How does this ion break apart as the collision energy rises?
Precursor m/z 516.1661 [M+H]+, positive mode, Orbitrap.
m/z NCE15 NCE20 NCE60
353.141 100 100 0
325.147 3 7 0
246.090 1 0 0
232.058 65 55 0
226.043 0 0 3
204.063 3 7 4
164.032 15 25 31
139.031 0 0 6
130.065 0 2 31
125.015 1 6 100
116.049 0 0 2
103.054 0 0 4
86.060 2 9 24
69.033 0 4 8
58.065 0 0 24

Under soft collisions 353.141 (C21H22ClN2O+) leads; under hard collisions 125.015 (C7H6Cl+) leads.
fragments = 353.141 C21H22ClN2O+, 232.058 C10H9F3NO2+, 164.032 C6H5F3NO+, 130.065 C9H8N+, 125.015 C7H6Cl+, 86.060 C4H8NO+, 58.065 C3H8N+
formula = C27H25ClF3N3O2
class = Stilbenes
smiles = CC(NC(=O)C(C)(C)Oc1ccc(C(F)(F)F)cn1)C(Cc1ccc(Cl)cc1)c1cccc(C#N)c1
